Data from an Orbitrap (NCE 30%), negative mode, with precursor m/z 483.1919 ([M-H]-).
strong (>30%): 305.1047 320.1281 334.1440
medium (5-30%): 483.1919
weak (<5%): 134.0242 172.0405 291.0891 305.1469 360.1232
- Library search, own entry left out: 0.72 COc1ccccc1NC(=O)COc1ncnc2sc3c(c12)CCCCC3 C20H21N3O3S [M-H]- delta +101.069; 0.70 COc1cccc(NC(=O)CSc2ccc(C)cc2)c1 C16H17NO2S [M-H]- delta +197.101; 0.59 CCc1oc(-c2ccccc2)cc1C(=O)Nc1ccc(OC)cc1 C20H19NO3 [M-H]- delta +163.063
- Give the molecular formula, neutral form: C29H28N2O5
- Can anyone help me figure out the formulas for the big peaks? 360.1232 C22H18NO4-, 334.1440 C21H20NO3-, 320.1281 C20H18NO3-, 305.1047 C19H15NO3-
- Assign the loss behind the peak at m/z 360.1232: C7H9NO
- In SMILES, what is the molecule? CCOc1ccc2c(c1)c(=O)c(C(=O)c1ccc(CC)cc1)cn2CC(=O)Nc1ccccc1OC
